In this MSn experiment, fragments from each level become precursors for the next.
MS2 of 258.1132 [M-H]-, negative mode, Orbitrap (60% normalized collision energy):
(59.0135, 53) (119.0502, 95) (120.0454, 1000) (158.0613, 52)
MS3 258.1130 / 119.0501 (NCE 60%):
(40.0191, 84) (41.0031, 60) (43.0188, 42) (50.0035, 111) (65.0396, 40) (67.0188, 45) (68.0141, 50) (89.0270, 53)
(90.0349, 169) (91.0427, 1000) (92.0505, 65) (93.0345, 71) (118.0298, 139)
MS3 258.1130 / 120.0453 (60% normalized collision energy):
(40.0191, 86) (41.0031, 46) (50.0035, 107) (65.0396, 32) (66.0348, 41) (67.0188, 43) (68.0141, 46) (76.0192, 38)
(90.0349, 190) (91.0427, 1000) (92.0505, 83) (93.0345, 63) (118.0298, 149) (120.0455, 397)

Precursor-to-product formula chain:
C15H16NO3-, minus C7H9NO2 gives C8H7O-
C15H16NO3-, minus C8H10O2 gives C7H6NO-
Best-fit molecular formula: C15H17NO3. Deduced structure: CC=CC=CC(CC(=O)O)Nc1ccc(C=O)cc1.
